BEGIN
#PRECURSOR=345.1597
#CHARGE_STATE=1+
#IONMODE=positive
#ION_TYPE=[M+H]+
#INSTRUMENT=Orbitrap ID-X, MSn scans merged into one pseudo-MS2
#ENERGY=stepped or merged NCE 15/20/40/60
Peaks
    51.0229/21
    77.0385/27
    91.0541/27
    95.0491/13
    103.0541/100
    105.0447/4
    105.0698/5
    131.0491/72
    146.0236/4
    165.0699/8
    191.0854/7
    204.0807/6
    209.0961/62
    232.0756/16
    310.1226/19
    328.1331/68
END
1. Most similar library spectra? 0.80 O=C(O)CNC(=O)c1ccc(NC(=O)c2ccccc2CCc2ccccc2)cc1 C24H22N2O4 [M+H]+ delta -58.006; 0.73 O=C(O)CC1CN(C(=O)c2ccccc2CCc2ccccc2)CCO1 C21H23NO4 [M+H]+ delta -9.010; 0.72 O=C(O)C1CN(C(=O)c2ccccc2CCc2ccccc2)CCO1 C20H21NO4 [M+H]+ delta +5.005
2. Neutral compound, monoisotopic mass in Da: 344.1525
3. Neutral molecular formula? C22H20N2O2
4. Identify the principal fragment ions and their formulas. 328.1331 C22H18NO2+, 209.0961 C15H13O+, 131.0491 C9H7O+, 103.0541 C8H7+, 91.0541 C7H7+
5. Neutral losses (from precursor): H3N (ammonia) to 328.1331
6. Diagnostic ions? 91.0541 = benzyl/tropylium, 77.0385 = phenyl
7. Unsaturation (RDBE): 14
8. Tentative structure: NC(=O)c1ccccc1NC(=O)c1ccccc1CCc1ccccc1
